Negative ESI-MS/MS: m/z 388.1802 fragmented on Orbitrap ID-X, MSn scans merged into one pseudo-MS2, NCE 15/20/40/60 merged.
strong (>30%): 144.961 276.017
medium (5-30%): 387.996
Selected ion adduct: [M+Cl]-
Composition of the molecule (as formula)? C21H27N3O2
Can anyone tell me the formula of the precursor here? C21H27ClN3O2-
